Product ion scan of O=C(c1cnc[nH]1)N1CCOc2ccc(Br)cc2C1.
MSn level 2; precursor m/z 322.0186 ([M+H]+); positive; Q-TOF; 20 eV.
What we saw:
95.0246 6
138.0665 100
228.0019 12
322.0191 29
Ion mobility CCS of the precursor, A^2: 164.3
